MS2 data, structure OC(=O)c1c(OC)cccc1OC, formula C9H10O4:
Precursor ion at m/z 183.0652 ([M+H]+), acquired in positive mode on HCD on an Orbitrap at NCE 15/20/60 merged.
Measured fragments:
strong (>30%): 165.055 107.013
medium (5-30%): 122.036 168.042 95.049 150.031
weak (<5%): 92.026 183.066 125.023 77.039
